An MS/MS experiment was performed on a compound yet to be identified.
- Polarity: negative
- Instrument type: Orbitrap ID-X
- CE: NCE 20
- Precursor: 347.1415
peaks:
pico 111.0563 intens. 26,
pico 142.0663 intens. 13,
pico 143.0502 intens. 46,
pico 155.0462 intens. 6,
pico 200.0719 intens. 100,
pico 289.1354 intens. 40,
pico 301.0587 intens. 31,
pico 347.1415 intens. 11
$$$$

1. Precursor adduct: [M-H]-
2. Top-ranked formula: C21H20N2O3
3. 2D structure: CCOc1cccc(C=NNC(=O)COc2ccc3ccccc3c2)c1
